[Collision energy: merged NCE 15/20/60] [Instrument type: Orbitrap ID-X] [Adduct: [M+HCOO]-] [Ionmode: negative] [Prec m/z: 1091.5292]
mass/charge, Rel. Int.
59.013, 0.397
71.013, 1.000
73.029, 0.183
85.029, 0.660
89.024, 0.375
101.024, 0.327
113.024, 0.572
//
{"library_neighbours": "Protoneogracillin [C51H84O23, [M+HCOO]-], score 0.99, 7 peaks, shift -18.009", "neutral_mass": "1046.5298", "formula": "C51H82O22", "precursor_ion": "C52H83O24-", "diagnostic_ions": "113.024 = hexuronic-acid or hexose ring fragment, 59.013 = acetate or sugar cross-ring ion", "class": "Lipids and lipid-like molecules / Steroids and steroid derivatives", "np_class": "Terpenoids > Steroids > Spirostane steroids", "name": "Zingiberen newsaponin", "smiles": "CC1CCC2(OC1)OC1CC3C4CC=C5CC(OC6OC(CO)C(OC7OC(CO)C(O)C(OC8OC(CO)C(O)C(O)C8O)C7O)C(O)C6OC6OC(C)C(O)C(O)C6O)CCC5(C)C4CCC3(C)C1C2C", "main_genus": "Dioscorea"}
